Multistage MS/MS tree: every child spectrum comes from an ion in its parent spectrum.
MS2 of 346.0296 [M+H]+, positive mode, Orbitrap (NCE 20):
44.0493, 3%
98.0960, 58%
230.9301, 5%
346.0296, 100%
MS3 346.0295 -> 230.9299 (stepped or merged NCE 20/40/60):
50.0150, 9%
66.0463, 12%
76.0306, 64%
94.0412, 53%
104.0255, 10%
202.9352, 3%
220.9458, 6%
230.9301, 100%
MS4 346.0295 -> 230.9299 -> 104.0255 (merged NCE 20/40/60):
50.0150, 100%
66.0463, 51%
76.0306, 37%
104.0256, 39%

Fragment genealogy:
C13H17INO2+ -(C6H13NO)-> C7H4IO+ -(I)-> C7H4O+
Elemental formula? C13H16INO2
Output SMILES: CN1CCC(OC(=O)c2ccccc2I)CC1
Chemical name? 1-methylpiperidin-4-yl 2-iodobenzoate
